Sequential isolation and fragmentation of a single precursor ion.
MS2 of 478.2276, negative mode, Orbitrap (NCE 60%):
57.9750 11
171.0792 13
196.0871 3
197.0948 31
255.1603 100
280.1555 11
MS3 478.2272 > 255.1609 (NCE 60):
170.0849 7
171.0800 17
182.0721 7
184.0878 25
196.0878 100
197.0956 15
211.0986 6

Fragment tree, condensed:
C26H32N5O2S- -(C11H13NO2S)-> C15H19N4-
Q: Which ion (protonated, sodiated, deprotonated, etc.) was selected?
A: [M+HCOO]-
Q: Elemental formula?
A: C25H31N5S
Q: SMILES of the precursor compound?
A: Cc1cccc(CCNC(=S)Nc2ccc3nc(N4CCN(C)CC4)cc(C)c3c2)c1
Q: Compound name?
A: 3-[4-METHYL-2-(4-METHYLPIPERAZIN-1-YL)QUINOLIN-6-YL]-1-[2-(3-METHYLPHENYL)ETHYL]THIOUREA
